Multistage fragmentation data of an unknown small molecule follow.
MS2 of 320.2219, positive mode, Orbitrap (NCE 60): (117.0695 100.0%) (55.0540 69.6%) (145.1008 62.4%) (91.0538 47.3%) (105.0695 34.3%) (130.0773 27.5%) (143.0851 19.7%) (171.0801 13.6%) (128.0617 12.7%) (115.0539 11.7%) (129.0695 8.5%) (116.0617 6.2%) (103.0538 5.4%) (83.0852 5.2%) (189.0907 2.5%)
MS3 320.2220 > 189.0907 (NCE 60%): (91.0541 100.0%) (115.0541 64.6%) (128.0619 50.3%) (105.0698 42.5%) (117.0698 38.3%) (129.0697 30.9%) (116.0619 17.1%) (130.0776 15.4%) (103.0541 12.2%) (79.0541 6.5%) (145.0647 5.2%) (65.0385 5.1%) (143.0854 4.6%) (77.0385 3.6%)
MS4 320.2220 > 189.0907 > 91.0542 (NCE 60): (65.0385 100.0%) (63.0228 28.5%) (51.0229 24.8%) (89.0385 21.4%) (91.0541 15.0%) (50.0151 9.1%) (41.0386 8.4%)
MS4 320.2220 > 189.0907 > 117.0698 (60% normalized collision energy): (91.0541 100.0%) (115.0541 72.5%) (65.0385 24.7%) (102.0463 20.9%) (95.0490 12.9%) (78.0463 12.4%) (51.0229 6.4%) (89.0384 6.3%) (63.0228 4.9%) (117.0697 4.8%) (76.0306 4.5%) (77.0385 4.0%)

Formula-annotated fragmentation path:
C19H30NO3+ -(C7H17NO)-> C12H13O2+ -(C5H6O2)-> C7H7+
C19H30NO3+ -(C7H17NO)-> C12H13O2+ -(C3H4O2)-> C9H9+
Precursor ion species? [M+H]+. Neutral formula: C19H29NO3. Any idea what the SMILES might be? COCC(CC(C)C)NCC1CCCc2ccc(C(=O)O)cc21.
